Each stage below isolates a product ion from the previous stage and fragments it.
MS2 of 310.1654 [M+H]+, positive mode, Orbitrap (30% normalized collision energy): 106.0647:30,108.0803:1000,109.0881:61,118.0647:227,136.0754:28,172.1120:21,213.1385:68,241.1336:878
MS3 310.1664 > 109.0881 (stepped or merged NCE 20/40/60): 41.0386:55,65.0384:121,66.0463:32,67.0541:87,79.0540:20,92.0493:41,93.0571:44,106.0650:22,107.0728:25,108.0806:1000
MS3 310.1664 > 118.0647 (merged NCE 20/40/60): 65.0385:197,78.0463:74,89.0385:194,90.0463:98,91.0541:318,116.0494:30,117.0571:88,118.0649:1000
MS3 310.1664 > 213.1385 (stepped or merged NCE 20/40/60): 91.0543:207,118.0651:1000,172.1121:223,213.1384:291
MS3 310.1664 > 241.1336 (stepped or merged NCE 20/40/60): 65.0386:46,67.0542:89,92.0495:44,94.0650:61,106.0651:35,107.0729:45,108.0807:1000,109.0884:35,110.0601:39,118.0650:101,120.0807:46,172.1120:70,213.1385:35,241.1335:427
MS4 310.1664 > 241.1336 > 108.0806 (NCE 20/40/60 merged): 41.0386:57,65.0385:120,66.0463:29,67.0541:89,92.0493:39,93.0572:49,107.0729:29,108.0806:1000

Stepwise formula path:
C17H20N5O+ -(C10H9N4O)-> C7H11N+
C17H20N5O+ -(C9H12N4O)-> C8H8N+
C17H20N5O+ -(C3H3N3O)-> C14H17N2+
C17H20N5O+ -(C2H3N3)-> C15H17N2O+ -(C8H7NO)-> C7H10N+
Question: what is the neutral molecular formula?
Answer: C17H19N5O
Question: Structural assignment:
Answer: Cc1ccc(C)n1CC(=O)Nc1ccc(Cn2cncn2)cc1
